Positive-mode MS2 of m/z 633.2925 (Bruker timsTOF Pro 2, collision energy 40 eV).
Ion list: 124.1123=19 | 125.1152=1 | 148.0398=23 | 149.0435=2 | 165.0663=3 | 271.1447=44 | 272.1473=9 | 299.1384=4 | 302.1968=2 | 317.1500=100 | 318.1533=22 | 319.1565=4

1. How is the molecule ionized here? [2M+H]+
2. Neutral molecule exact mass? 316.1423
3. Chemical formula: C17H20N2O4
4. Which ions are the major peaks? 317.1500 C17H21N2O4+; 299.1384 C17H19N2O3+; 271.1447 C16H19N2O2+; 148.0398 C8H6NO2+; 124.1123 C8H14N+
5. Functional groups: carboxylic acid, amide, benzene ring, pyrrolidine
6. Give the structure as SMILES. NC(=O)c1ccc(C(=O)N2C(C(=O)O)CC3CCCCC32)cc1
